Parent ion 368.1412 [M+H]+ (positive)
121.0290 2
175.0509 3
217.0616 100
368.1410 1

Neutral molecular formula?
C20H18FN3O3
Elemental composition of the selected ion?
C20H19FN3O3+
MS2 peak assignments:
217.0616 C11H9N2O3+
Contained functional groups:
amide, benzene ring, aryl fluoride
Write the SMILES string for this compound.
Cc1nc(COc2ccccc2C(=O)N2CCCc3ccc(F)cc32)no1
Instrument:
Bruker timsTOF Pro 2
CE:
20 eV
Collision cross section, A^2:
180.8
